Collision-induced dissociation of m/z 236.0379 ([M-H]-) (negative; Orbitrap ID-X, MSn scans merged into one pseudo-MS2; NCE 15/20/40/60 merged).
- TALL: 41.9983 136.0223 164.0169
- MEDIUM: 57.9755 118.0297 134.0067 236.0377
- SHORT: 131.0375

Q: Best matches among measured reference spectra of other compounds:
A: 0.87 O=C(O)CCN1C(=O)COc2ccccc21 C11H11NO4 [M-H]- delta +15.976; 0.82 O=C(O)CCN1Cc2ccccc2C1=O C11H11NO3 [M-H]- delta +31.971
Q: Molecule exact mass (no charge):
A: 237.0460
Q: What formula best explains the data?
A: C11H11NO3S
Q: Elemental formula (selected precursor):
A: C11H10NO3S-
Q: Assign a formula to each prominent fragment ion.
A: 164.0169 C8H6NOS-; 136.0223 C7H6NS-; 134.0067 C7H4NS-; 57.9755 CNS-; 41.9983 CNO-
Q: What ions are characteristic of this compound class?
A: 41.9983 = cyanate
Q: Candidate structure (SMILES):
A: O=C(O)CCN1C(=O)CSc2ccccc21
